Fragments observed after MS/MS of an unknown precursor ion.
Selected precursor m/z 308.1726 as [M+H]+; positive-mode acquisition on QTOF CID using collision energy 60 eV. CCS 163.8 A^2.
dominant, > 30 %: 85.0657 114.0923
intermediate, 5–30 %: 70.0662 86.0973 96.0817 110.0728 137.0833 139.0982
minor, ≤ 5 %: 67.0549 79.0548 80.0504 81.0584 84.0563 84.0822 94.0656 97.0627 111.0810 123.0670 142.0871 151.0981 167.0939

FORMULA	C14H21N5O3
SMILES	OC1CCCCN(CC(=O)N2CCn3nc(C)nc3C2)C1=O
